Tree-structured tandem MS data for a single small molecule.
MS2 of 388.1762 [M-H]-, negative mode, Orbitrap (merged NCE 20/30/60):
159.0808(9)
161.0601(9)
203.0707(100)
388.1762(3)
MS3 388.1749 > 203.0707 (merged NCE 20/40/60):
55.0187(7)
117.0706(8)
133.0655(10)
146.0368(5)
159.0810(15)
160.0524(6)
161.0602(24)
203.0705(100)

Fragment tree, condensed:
C21H26NO6- -(C9H15NO3)-> C12H11O3-
FORMULA: C21H27NO6
SMILES: Cc1c(C)c2ccc(OC(C)C(=O)NC(CC(C)C)C(=O)O)c(C)c2oc1=O
